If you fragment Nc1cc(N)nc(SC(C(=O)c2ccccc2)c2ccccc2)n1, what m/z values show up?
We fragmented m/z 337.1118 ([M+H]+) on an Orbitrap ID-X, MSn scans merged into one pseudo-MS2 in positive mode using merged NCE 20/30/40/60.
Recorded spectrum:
106.065:160 126.046:86 133.076:299 150.046:414 151.054:136 152.062:857 161.039:129 162.046:96 163.054:327 164.062:125 165.070:835[C13H9+] 166.078:105[C13H10+] 167.085:999[C13H11+] 195.080:236[C14H11O+] 199.098:222 337.111:575[C18H17N4OS+]
